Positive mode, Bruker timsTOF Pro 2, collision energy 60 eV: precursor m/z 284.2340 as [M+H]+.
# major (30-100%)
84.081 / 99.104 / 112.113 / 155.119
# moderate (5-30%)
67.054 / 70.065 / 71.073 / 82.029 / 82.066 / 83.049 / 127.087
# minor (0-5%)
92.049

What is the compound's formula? C15H29N3O2. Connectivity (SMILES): CCN(CC)C1CCN(C(=O)NCC2CCCO2)CC1.
